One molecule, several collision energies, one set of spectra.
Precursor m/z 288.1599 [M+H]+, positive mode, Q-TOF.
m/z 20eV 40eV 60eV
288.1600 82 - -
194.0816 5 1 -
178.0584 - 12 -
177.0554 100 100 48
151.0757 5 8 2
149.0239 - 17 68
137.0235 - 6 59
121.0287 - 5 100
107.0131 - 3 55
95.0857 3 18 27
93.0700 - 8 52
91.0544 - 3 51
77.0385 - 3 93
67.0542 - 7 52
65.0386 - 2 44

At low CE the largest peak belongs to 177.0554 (C10H9O3+); by high CE, 121.0287 (C7H5O2+) is largest.
Annotated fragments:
177.0554 C10H9O3+; 149.0239 C8H5O3+; 137.0235 C7H5O3+; 121.0287 C7H5O2+; 107.0131 C6H3O2+; 95.0857 C7H11+; 93.0700 C7H9+; 91.0544 C7H7+
Elemental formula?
C17H21NO3
Proposed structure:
O=C(NCC1CC=CCC1)c1ccc2c(c1)OCCCO2
